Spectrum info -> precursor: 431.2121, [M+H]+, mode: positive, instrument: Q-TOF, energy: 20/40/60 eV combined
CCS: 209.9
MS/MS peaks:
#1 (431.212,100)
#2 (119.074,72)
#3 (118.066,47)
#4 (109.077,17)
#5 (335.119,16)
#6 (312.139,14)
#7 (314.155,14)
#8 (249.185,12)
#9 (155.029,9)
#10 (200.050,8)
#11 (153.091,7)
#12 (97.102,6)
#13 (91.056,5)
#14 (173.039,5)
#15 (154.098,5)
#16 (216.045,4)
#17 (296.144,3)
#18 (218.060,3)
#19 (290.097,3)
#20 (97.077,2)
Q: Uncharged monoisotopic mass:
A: 430.2039
Q: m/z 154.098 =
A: C7H12N3O+
Q: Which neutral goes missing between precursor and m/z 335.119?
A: C7H12
Q: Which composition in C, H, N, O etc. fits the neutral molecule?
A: C22H30N4O3S
Q: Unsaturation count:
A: 10
Q: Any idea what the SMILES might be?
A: Cc1nn(CC(=O)NC2CCCCC2C)c(C)c1S(=O)(=O)N1CCc2ccccc21
